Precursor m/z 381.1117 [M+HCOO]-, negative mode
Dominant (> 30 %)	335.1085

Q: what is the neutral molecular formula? C17H13FN6O. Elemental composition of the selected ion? C18H14FN6O3-. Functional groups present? benzene ring; pyridine; pyrazole; pyrimidine; aryl fluoride. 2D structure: C(Nc1ncnc2[nH]ncc12)c1ccc(Oc2cccnc2)c(F)c1. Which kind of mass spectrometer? Orbitrap ID-X. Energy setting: 30% (normalized).
